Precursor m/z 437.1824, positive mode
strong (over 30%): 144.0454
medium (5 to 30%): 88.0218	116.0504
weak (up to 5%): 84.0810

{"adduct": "[M+H]+", "formula": "C21H26F2N4O2S", "diagnostic_ions": "84.0810 = tetrahydropyridinium (piperidine type)", "smiles": "CN(CC(F)F)C1CCN(C(=O)C2CSCN2C(=O)c2c[nH]c3ccccc23)CC1", "instrument": "Bruker timsTOF Pro 2", "collision_energy": "60 eV", "ccs": "194.7"}
